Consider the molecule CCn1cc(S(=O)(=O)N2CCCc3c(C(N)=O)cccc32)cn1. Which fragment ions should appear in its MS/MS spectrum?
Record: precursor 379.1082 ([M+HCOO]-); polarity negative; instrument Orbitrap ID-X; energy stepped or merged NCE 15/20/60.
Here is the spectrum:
strong (>30%): 44.9977
medium (5-30%): 159.0228 [C5H7N2O2S-] 333.1021 [C15H17N4O3S-] 67.0297 [C3H3N2-]
weak (<5%): 95.0610 [C5H7N2-]
